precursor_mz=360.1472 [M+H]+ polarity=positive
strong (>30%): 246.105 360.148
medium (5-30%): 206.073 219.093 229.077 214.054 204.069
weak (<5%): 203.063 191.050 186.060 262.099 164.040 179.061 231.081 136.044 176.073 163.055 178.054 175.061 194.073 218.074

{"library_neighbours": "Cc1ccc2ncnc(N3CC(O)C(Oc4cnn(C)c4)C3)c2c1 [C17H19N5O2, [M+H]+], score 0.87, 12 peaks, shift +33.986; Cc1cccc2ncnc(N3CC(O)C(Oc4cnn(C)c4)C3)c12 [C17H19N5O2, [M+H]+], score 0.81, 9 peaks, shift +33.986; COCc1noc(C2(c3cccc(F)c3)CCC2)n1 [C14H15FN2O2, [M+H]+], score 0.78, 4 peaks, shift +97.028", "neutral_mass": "359.1394", "candidate_formulas": "C17H18FN5O3 (+1.5 ppm), C13H26FNO7S (-4.1 ppm), C11H20F3N5O5 (-4.8 ppm), C12H18F5N5O2 (+5.2 ppm); 67 CHNOPSFCl formulas within 10 ppm", "formula": "C17H18FN5O3", "fragments": "246.105 C13H13FN3O+, 229.077 C13H10FN2O+, 206.073 C10H9FN3O+", "rdbe": "11", "smiles": "COc1ccc2c(N3CC(O)C(Oc4cnn(C)c4)C3)ncnc2c1F", "instrument": "Bruker timsTOF Pro 2", "collision_energy": "20/40/60 eV combined", "ccs": "186.1"}
